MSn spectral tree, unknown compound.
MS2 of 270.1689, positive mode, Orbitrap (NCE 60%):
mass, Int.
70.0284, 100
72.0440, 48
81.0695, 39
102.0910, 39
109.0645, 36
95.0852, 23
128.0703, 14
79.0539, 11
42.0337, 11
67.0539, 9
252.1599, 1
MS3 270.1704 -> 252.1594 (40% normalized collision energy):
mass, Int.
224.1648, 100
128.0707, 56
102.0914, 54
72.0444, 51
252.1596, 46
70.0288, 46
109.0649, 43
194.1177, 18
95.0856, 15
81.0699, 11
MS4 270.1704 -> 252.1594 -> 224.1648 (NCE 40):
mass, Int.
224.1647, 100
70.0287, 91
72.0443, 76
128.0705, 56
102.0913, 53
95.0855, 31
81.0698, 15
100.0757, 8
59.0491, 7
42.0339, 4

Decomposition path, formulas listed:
C14H24NO4+ -(H2O)-> C14H22NO3+ -(CO)-> C13H22NO2+
adduct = [M+H]+
formula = C14H23NO4
smiles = CC1COCCN1C(=O)CC1(CC(=O)O)CCCC1
